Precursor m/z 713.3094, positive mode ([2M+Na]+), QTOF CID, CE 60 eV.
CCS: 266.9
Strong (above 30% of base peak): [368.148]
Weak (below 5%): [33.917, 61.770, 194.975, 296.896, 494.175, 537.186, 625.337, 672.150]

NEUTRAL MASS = 345.1601
FORMULA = C17H20FN5O2
PRECURSOR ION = C34H40F2N10NaO4+
RDBE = 10
